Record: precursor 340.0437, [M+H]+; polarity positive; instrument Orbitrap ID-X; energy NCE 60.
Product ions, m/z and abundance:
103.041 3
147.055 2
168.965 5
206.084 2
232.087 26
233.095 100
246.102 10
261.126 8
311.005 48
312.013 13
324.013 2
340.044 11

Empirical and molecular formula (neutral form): C17H14BrN3
Which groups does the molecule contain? benzene ring; imidazole; aryl bromide
In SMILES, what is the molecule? CCn1c2ccccc2n2cc(-c3ccc(Br)cc3)nc12
